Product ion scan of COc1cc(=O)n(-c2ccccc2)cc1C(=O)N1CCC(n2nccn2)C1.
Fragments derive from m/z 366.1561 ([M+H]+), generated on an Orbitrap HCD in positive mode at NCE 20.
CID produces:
214.050=3 "C12H8NO3+"
228.066=50 "C13H10NO3+"
232.061=3
283.108=2 "C16H15N2O3+"
366.156=100 "C19H20N5O3+"
